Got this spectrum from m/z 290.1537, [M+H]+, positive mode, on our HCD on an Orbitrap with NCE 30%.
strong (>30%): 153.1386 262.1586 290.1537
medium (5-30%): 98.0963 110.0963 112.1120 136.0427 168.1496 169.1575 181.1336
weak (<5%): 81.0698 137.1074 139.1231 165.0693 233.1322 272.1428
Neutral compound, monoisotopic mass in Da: 289.1460. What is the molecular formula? C12H23N3O3S. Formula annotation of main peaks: 262.1586 C11H24N3O2S+, 181.1336 C10H17N2O+, 168.1496 C9H18N3+, 153.1386 C9H17N2+, 136.0427 C4H10NO2S+, 112.1120 C7H14N+, 110.0963 C7H12N+, 98.0963 C6H12N+. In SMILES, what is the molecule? CCS(=O)(=O)NCCN1CC(=O)NC2CCCCC21.
